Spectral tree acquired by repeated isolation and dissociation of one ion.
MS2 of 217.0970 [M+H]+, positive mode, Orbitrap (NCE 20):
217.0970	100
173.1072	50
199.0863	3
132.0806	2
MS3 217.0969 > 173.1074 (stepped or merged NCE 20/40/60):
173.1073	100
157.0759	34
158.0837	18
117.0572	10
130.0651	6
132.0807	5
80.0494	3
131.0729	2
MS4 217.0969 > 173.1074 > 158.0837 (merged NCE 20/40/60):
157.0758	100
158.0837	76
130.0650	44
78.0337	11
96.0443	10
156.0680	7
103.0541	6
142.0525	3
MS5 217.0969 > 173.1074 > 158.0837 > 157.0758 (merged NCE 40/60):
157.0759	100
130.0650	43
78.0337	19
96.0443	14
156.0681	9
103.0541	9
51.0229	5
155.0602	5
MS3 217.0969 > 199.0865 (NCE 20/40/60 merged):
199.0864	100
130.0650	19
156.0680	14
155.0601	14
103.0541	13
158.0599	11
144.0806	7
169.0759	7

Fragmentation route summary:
C12H13N2O2+ -(CO2)-> C11H13N2+ -(CH3)-> C10H10N2+ -(H)-> C10H9N2+
C12H13N2O2+ -(H2O)-> C12H11N2O+
Formula	C12H12N2O2
Name	2,5-dimethyl-1-(pyridin-3-yl)-1H-pyrrole-3-carboxylic acid
Smiles	Cc1cc(C(=O)O)c(C)n1-c1cccnc1
